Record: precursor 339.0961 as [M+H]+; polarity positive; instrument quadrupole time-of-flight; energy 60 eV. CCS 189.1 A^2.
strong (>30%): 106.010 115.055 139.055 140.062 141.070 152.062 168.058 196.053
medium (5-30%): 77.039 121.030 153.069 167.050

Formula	C16H13F3N2O3
Groups	amide; benzene ring; trifluoromethyl
Smiles	NC(=O)c1ccc(Oc2ccc(C(=O)NCC(F)(F)F)cc2)cc1
